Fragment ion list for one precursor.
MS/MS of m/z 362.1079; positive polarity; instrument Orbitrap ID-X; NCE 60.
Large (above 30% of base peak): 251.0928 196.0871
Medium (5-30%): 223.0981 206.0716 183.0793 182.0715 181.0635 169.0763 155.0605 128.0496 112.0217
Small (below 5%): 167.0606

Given [M+H]+, one obtains M = 362.1079 - 1.0073 = 361.1006 Da.
Exam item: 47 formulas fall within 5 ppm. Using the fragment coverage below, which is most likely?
C16H16FN5O2S -0.7 ppm, 100%
C8H18ClF2N9OS -1.5 ppm, 89%
C11H17ClFN9S +1.7 ppm, 92%
C19H15N5OS +2.5 ppm, 100%
Coverage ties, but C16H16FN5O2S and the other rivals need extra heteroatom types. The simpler C19H15N5OS is right (+2.5 ppm; RDBE 15).
Explained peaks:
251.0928 C14H11N4O+, loss of C5H5NS
223.0981 C13H11N4+, loss of C6H5NOS
206.0716 C13H8N3+, loss of C6H8N2OS
112.0217 C5H6NS+, loss of C14H10N4O
Product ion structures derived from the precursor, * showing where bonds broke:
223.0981 *Nc1nc2c(cc1*)c(C)nn2-c1ccccc1
206.0716 *c1cc2c(C)nn(-c3ccccc3)c2nc1*
The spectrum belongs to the C19H15N5OS compound Cc1nn(-c2ccccc2)c2nc3c(cc12)C(=O)NC(c1cccs1)N3.
